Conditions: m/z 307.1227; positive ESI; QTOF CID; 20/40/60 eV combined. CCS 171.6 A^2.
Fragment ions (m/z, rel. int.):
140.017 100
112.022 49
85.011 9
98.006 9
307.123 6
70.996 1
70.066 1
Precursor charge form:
[M+H]+
Molecular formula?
C14H18N4O2S
Q: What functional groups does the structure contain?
amide, pyrrolidine, thiazole
Report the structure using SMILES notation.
CCc1nc(C2CCCN2C(=O)CCc2cscn2)no1
